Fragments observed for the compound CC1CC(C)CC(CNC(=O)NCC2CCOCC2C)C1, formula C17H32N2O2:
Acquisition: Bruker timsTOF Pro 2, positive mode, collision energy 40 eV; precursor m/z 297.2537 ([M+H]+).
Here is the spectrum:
67.055 25 C5H7+
69.071 76 C5H9+
71.050 95 C4H7O+
83.087 285 C6H11+
95.086 318 C7H11+
113.097 999 C7H13O+
130.123 71 C7H16NO+
CCS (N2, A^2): 178.9
